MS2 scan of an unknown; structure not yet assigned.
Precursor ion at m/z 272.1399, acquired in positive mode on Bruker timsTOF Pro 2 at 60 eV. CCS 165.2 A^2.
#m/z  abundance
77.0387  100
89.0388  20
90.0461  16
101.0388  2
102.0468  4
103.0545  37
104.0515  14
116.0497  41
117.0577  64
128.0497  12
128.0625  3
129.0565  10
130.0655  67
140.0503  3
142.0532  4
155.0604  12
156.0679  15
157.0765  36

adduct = [M+H]+
formula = C15H17N3O2
smiles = O=C(O)C1CCN(Cc2ccn(-c3ccccc3)n2)C1
